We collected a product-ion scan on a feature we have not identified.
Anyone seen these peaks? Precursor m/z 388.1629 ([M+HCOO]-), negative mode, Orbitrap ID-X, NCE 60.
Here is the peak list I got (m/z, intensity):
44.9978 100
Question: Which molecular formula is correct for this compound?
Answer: C17H21N5O3
Question: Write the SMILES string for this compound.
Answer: Cc1noc(C2CCN(C(=O)c3ccc(CNC(N)=O)cc3)CC2)n1
